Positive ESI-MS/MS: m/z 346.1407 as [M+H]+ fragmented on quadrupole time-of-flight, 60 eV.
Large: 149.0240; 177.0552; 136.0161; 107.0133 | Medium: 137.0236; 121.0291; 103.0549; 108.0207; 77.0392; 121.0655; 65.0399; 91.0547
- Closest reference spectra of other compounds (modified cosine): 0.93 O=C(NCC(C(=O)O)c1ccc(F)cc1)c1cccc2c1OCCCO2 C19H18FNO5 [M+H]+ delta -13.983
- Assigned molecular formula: C17H19N3O5
- Major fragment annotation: 177.0552 C10H9O3+, 149.0240 C8H5O3+, 137.0236 C7H5O3+, 121.0655 C8H9O+, 121.0291 C7H5O2+, 107.0133 C6H3O2+, 103.0549 C8H7+, 77.0392 C6H5+
- Telltale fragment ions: 77.0392 = phenyl
- Structure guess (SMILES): O=C(NC1COCC1Oc1cn[nH]c1)c1cccc2c1OCCCO2
